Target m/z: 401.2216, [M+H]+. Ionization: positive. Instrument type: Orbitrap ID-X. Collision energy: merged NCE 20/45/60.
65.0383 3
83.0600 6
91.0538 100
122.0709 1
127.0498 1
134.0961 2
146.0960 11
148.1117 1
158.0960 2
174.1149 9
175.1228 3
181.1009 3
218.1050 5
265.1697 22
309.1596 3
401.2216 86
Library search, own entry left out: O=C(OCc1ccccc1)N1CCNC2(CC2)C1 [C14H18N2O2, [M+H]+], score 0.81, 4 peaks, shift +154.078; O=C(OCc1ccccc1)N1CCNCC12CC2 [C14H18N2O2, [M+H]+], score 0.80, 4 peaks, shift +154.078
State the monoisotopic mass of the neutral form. 400.2151
Formula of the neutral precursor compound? C26H28N2O2
Formula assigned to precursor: C26H29N2O2+
Diagnostic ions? 91.0538 = benzyl/tropylium
Rings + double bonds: 14
Output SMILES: O=C(OCc1ccccc1)C1CN(Cc2ccccc2)CCN1Cc1ccccc1
